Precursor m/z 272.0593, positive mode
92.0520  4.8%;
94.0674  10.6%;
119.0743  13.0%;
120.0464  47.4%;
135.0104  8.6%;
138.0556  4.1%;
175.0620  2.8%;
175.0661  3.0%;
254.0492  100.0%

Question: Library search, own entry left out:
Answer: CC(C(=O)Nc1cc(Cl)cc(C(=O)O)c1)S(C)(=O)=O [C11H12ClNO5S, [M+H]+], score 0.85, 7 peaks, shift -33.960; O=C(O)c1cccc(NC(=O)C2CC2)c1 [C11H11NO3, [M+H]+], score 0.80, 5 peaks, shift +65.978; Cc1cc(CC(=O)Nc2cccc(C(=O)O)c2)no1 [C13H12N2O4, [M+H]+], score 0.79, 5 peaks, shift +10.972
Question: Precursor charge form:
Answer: [M+H]+
Question: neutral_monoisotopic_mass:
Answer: 271.0514
Question: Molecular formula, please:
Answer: C11H13NO5S
Question: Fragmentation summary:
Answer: 254.0492 C11H12NO4S+; 138.0556 C7H8NO2+; 135.0104 C4H7O3S+; 119.0743 C8H9N+
Question: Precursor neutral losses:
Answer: H2O (water) to 254.0492
Question: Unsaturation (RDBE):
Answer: 6
Question: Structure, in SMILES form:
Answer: CC(C(=O)Nc1cccc(C(=O)O)c1)S(C)(=O)=O
Question: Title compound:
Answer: 3-(2-methanesulfonylpropanamido)benzoic acid
Question: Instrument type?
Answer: Bruker timsTOF Pro 2
Question: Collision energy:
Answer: 20 eV
